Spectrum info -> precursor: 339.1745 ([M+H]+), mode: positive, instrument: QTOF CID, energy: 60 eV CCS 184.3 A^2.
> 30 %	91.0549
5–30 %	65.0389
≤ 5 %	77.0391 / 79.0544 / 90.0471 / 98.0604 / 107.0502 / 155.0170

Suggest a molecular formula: C17H26N2O3S. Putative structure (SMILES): C(c1cccc(S(=O)(=O)N(C)C)c1)N1CCOC2CCCCC21. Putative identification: N,N-dimethyl-3-[(octahydro-2H-1,4-benzoxazin-4-yl)methyl]benzene-1-sulfonamide.
